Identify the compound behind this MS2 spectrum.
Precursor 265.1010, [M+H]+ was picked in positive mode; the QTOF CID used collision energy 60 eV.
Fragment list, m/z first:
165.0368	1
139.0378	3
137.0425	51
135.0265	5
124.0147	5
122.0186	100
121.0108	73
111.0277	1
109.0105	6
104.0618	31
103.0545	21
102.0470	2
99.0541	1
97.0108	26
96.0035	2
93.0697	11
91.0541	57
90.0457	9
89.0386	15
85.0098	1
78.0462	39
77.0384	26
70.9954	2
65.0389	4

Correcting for [M+H]+, the parent compound comes out at 265.1010 - 1.0073 = 264.0937 Da.
Mass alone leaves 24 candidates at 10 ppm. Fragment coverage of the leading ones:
C13H16N2O2S +1.8 ppm, 98%
C11H21O3PS -4.5 ppm, 74%
C8H17ClN6S +5.0 ppm, 75%
Best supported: C13H16N2O2S, mass error +1.8 ppm, RDBE 7.
Product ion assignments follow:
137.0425 C8H9S+, loss of C5H8N2O2
122.0186 C7H6S+, loss of C6H11N2O2
121.0108 C7H5S+, loss of C6H12N2O2
103.0545 C8H7+, loss of C5H10N2O2S
91.0541 C7H7+, loss of C6H10N2O2S
89.0386 C7H5+, loss of C6H12N2O2S
77.0384 C6H5+, loss of C7H12N2O2S; phenyl
Fragment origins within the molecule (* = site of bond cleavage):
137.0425 *c1cc(SC)ccc1C
91.0541 *c1ccc(C)c(*)c1
89.0386 *c1ccc(C)c(*)c1
This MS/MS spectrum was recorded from CSc1ccc(C)c(C(=O)N2CCNC(=O)C2)c1, which has the formula C13H16N2O2S.
